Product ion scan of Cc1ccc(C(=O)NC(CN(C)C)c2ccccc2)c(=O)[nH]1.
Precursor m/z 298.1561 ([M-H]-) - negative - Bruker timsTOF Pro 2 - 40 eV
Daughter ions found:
[107.037,100]; [108.045,9]; [135.033,24]; [240.090,48]; [241.100,2]
